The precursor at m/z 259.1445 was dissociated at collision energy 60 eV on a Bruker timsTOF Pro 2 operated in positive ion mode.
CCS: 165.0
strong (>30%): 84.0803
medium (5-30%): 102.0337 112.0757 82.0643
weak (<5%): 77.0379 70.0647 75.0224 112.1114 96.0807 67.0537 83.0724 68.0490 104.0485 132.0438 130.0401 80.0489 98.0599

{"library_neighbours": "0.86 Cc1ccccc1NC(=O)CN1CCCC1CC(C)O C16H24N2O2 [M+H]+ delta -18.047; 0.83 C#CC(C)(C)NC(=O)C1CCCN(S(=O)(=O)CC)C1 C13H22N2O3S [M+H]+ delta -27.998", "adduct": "[M+H]+", "formula": "C15H18N2O2", "fragments": "112.0757 C6H10NO+; 102.0337 C7H4N+; 84.0803 C5H10N+", "smiles": "N#Cc1cccc(OCCCN2CCCCC2=O)c1"}
